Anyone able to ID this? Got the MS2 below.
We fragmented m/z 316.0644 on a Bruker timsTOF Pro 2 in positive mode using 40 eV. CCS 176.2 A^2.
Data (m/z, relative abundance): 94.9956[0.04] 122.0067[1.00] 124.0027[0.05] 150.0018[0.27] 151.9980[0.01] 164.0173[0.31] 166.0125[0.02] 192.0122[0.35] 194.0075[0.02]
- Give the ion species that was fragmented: [M+H]+
- Formula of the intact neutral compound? C16H13NO4S
- What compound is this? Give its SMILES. COc1ccc(OC(=O)c2nc(-c3cccs3)oc2C)cc1
